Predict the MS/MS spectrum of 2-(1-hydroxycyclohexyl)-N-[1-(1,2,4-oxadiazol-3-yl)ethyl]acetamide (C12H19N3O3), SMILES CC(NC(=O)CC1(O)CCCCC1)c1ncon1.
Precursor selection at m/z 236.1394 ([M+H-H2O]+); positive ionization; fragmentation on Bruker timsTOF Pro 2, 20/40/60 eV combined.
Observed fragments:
67.055|0.02;77.039|0.06;79.055|0.06;81.071|0.18;91.055|0.02;93.070|0.07;95.086|1.00;97.040|0.05;114.067|0.82;123.081|0.06;236.140|0.11
